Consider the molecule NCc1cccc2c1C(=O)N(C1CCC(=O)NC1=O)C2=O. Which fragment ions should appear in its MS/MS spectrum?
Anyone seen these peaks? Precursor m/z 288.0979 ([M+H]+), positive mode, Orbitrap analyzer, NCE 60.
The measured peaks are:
mass_to_charge = [162.055, 178.050, 198.055, 160.039, 200.071, 271.072, 89.038, 145.028, 170.060, 82.029, 163.039, 182.060, 226.050, 160.051, 154.065, 132.044];
abundance = [100, 50, 40, 27, 22, 15, 13, 9, 9, 9, 8, 8, 7, 7, 6, 6];
annotation = ["C9H8NO2+", "", "C12H8NO2+", "C9H6NO2+", "C12H10NO2+", "C14H11N2O4+", "C7H5+", "C9H5O2+", "C11H8NO+", "C4H4NO+", "", "C12H8NO+", "C13H8NO3+", "", "C11H8N+", "C8H6NO+"]
